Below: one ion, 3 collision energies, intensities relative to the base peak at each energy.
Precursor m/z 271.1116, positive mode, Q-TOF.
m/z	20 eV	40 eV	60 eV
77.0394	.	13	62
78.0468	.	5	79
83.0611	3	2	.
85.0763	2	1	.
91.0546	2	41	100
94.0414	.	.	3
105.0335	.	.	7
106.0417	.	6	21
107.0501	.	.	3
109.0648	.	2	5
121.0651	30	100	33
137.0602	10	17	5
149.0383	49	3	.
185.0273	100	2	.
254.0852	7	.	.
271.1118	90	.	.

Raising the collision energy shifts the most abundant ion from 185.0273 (C8H9O3S+) to 91.0546 (C7H7+).
1. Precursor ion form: [M+H]+
2. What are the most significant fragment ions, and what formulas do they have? 185.0273 C8H9O3S+, 121.0651 C8H9O+, 106.0417 C7H6O+, 91.0546 C7H7+, 78.0468 C6H6+, 77.0394 C6H5+
3. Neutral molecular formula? C12H18N2O3S
4. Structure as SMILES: COc1ccc(S(=O)(=O)N2CCC(N)C2)c(C)c1
